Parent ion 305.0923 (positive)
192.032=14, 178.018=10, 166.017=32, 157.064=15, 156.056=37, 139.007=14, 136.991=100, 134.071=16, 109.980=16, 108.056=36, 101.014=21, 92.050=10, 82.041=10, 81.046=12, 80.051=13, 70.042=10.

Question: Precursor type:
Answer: [M+H]+
Question: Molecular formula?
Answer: C13H13ClN6O
Question: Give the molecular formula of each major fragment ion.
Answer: 166.017 C7H5ClN3+, 156.056 C9H6N3+, 136.991 C6H2ClN2+, 108.056 C5H6N3+, 101.014 C6HN2+
Question: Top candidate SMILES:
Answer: N#Cc1nc(NCC2CCC(c3ncn[nH]3)O2)ccc1Cl
Question: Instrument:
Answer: Bruker timsTOF Pro 2
Question: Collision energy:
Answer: 60 eV
